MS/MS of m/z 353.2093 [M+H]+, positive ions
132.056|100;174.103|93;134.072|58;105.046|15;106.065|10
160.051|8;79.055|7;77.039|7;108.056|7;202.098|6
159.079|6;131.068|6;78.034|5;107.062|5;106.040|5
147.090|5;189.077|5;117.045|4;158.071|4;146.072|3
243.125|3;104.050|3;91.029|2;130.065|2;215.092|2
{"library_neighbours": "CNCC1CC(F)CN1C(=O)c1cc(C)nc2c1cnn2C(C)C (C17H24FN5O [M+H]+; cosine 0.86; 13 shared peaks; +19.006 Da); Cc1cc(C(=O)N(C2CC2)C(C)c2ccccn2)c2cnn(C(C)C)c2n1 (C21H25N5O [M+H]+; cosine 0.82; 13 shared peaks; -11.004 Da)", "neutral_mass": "352.2012", "formula": "C19H24N6O", "fragments": "174.103 C10H12N3+; 134.072 C7H8N3+; 132.056 C7H6N3+; 106.065 C7H8N+; 105.046 C6H5N2+", "smiles": "C(=O)(c1cc(C)nc2c1cnn2C(C)C)N1CCCC(n2ccnc2)C1", "instrument": "Bruker timsTOF Pro 2", "collision_energy": "60 eV", "ccs": "194.0"}
